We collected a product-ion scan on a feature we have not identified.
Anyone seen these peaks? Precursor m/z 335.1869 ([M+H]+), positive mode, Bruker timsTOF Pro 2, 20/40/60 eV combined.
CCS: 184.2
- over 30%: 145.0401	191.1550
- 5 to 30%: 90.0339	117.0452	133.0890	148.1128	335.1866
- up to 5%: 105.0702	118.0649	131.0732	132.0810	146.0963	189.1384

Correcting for [M+H]+, the parent compound comes out at 335.1869 - 1.0073 = 334.1796 Da.
Tolerance 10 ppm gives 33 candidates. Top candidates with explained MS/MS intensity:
C20H22N4O +0.8 ppm, 100%
C17H23FN4O2 -2.6 ppm, 100%
C18H27N2O2P -4.2 ppm, 100%
C19H27ClN2O -4.7 ppm, 100%
C17H26N4OS -9.3 ppm, 100%
Tie-break: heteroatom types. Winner C20H22N4O (+0.8 ppm, RDBE 12); runner-up C17H23FN4O2 needs more element kinds.
Annotated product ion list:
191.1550 C12H19N2+, loss of C8H4N2O
148.1128 C10H14N+, loss of C10H9N3O
145.0401 C8H5N2O+, loss of C12H18N2
133.0890 C9H11N+, loss of C11H12N3O
117.0452 C7H5N2+, loss of C13H18N2O
Structural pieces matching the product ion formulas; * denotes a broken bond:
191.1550 *N1CCN(c2cccc(C)c2C)CC1
145.0401 *C(=O)c1c[nH]c2ncccc12
117.0452 *c1c[nH]c2ncccc12
Spectrum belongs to 1-(2,3-dimethylphenyl)-4-{1H-pyrrolo[2,3-b]pyridine-3-carbonyl}piperazine (C20H22N4O); structure given as Cc1cccc(N2CCN(C(=O)c3c[nH]c4ncccc34)CC2)c1C.
